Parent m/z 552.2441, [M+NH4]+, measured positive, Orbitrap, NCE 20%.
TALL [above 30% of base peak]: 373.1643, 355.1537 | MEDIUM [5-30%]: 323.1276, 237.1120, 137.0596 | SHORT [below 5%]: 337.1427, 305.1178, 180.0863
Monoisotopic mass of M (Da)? 534.2101. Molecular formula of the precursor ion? C27H38NO11+. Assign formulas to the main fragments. 373.1643 C21H25O6+, 355.1537 C21H23O5+, 323.1276 C20H19O4+, 237.1120 C13H17O4+, 137.0596 C8H9O2+. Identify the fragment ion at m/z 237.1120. C13H17O4+. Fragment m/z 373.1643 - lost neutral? C6H13NO5. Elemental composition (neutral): C27H34O11. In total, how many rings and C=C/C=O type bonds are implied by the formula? 11. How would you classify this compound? Lignan glycosides. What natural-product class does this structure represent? Shikimates and Phenylpropanoids > Lignans. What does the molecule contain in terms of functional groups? lactone; alcohol; methoxy; glycoside; benzene ring. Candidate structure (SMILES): COc1ccc(CC2C(=O)OCC2Cc2ccc(OC3OC(CO)C(O)C(O)C3O)c(OC)c2)cc1OC. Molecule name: Styraxlignolide f.
